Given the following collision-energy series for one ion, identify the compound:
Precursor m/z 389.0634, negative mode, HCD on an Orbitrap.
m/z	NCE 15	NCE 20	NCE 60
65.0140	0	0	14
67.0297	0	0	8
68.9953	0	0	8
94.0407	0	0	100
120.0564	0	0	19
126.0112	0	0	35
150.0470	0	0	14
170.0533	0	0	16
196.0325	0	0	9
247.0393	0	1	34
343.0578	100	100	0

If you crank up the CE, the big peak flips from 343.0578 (C14H11ClF3N4O-) to 94.0407 (C4H4N3-).
ADDUCT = [M+HCOO]-
FORMULA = C14H12ClF3N4O
SMILES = O=C(Nc1ccc(Cl)cc1)c1cnn2c1NCCC2C(F)(F)F
